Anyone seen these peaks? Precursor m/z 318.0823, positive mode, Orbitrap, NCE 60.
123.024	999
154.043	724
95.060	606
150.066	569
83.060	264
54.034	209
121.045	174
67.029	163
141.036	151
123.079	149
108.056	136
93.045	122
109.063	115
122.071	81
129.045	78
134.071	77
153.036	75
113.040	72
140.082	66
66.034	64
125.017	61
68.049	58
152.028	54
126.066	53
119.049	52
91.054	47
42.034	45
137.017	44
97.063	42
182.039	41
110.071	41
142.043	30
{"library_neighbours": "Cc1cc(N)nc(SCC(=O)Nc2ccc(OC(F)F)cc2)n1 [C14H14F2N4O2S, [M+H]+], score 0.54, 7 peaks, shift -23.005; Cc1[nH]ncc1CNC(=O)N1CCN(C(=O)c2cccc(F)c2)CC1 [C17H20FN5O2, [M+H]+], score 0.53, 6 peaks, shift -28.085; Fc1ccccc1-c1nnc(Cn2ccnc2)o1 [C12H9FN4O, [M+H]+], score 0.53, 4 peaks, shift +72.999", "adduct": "[M+H]+", "formula": "C14H12FN5OS", "smiles": "c1cc(F)ccc1-c1nnc(CSc2nc(C)cc(N)n2)o1"}
